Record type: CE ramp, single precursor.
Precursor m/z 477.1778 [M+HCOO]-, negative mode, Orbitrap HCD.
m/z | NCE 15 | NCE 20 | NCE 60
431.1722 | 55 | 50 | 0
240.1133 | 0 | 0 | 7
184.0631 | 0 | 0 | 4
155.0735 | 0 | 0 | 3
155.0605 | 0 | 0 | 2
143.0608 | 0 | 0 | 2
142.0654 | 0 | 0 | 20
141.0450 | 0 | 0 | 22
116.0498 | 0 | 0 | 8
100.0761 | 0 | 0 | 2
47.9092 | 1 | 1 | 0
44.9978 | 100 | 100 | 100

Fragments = 431.1722 C24H23N4O4-, 142.0654 C10H8N-, 141.0450 C9H5N2-, 44.9978 CHO2-
Formula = C24H24N4O4
Smiles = CC(C)Cc1nnc(-c2cc3ccccc3n2CC(=O)NCc2ccc3c(c2)OCO3)o1
